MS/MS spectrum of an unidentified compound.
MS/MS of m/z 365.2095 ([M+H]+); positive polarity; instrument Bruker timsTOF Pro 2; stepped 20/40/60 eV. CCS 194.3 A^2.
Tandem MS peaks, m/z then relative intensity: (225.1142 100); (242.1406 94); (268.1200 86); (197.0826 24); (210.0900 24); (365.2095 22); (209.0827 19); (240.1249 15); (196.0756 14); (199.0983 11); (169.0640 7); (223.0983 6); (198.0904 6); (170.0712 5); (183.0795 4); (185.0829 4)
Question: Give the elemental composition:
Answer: C20H24N6O
Question: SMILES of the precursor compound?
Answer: c1cc(-c2cncnc2)nc(C2CCN(C(=O)NC3CC=CCC3)CC2)n1
